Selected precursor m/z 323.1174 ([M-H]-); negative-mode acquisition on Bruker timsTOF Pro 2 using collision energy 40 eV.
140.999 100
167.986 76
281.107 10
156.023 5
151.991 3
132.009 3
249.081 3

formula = C16H21ClN2O3
neutral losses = C2H2O (ketene) to 281.107
smiles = COc1ccc(Cl)cc1NC(=O)C(NC(C)=O)C1CCCC1
